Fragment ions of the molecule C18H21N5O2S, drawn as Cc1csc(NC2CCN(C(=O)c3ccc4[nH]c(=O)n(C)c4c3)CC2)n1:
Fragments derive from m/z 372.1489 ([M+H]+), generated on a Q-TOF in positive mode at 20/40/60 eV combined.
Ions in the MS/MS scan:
92.0499[36] "C6H6N+"|119.0606[129] "C7H7N2+"|147.0556[393] "C8H7N2O+"|175.0507[999] "C9H7N2O2+"|198.1064[52] "C9H16N3S+"|372.1495[231] "C18H22N5O2S+"
CCS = 192.2
